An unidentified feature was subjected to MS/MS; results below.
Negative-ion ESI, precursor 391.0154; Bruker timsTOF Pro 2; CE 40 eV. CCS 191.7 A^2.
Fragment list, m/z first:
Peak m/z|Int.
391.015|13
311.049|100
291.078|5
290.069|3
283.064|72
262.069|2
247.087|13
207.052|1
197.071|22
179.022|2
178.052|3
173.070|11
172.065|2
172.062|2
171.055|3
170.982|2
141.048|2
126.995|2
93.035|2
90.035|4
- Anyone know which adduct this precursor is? [M-H]-
- Neutral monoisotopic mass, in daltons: 392.0234
- Can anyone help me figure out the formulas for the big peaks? 311.049 C16H11N2O3S-; 90.035 C6H4N-
- MolecularFormula: C17H13ClN2O5S
- What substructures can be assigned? carboxylic acid; aniline nitrogen; sulfonamide; benzene ring; aryl chloride
- Substance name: 2-chloro-4-[(2-cyclopropyl-1,3-benzoxazol-5-yl)sulfamoyl]benzoic acid
- Structural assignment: O=C(O)c1ccc(S(=O)(=O)Nc2ccc3oc(C4CC4)nc3c2)cc1Cl
